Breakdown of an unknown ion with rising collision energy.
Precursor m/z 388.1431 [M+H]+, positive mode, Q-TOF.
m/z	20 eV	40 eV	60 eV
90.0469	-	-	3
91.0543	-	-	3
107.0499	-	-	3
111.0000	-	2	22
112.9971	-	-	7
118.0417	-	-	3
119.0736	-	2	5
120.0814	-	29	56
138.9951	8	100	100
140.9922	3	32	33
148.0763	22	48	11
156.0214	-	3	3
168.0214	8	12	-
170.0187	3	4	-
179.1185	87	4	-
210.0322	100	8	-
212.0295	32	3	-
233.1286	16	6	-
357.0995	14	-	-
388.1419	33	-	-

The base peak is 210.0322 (C10H9ClNO2+) when the collision energy is low and 138.9951 (C7H4ClO+) when it is high.
Fragments: 357.0995 C19H18ClN2O3+; 233.1286 C13H17N2O2+; 210.0322 C10H9ClNO2+; 179.1185 C10H15N2O+; 168.0214 C8H7ClNO+; 148.0763 C9H10NO+; 138.9951 C7H4ClO+; 120.0814 C8H10N+
Formula: C20H22ClN3O3
Smiles: CNC(=O)c1ccc(CN(C)C(=O)CCNC(=O)c2ccccc2Cl)cc1
